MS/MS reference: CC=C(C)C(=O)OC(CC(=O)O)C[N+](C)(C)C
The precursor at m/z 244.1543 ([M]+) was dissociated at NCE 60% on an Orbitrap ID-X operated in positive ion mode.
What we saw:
mz[55.054] = 12, mz[57.033] = 8, mz[60.080] = 4, mz[83.049] = 5, mz[85.028] = 100
